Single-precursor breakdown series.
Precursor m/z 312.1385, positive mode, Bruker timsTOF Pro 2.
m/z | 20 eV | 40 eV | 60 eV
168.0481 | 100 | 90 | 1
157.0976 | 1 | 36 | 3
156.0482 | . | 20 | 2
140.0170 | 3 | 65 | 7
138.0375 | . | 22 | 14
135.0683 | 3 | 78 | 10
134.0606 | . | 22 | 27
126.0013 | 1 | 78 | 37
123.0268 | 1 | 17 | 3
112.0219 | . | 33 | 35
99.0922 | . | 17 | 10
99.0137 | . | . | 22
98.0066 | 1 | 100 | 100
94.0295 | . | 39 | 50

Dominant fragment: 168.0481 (C8H10NOS+) at low energy, 98.0066 (C4H4NS+) at high energy.
Q: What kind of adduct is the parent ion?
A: [M+H]+
Q: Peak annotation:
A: 168.0481 C8H10NOS+, 157.0976 C7H13N2O2+, 156.0482 C7H10NOS+, 140.0170 C6H6NOS+, 138.0375 C7H8NS+, 126.0013 C5H4NOS+, 123.0268 C7H7S+, 112.0219 C5H6NS+
Q: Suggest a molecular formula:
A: C14H21N3O3S
Q: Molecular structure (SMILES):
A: O1CCCC1c1ncc(CN2CCN(C(=O)CO)CC2)s1
